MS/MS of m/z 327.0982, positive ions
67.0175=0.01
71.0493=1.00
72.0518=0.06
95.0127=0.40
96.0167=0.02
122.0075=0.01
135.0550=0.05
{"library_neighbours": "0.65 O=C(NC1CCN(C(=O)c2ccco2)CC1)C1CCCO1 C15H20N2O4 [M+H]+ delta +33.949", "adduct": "[M+H]+", "neutral_mass": "326.0903", "candidate_formulas": "C23H12F2 (+0.7 ppm), C7H18ClF3N6OS (+1.8 ppm), C17H14N2O5 (+2.0 ppm); 77 CHNOPSFCl formulas within 10 ppm", "formula": "C17H14N2O5", "fragments": "135.0550 C7H7N2O+, 95.0127 C5H3O2+, 71.0493 C4H7O+", "smiles": "O=C(Oc1cccc(-c2noc(C3CCCO3)n2)c1)c1ccoc1", "name": "3-[5-(oxolan-2-yl)-1,2,4-oxadiazol-3-yl]phenyl furan-3-carboxylate", "instrument": "Bruker timsTOF Pro 2", "collision_energy": "60 eV", "ccs": "179.0"}
